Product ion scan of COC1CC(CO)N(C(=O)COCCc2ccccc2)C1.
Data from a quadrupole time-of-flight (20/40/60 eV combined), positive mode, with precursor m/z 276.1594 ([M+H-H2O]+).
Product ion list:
[77.0392,23]
[79.0547,12]
[103.0549,16]
[105.0701,74]
[276.1606,100]
CCS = 158.0
